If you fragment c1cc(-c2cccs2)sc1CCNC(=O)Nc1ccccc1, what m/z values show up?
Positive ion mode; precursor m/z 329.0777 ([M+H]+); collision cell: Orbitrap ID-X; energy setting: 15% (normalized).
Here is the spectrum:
strong (>30%): 193.014 [C10H9S2+] 210.041 [C10H12NS2+]
medium (5-30%): 94.065 [C6H8N+] 236.020 [C11H10NOS2+] 329.078 [C17H17N2OS2+]
weak (<5%): 109.076 [C6H9N2+] 181.014 [C9H9S2+]
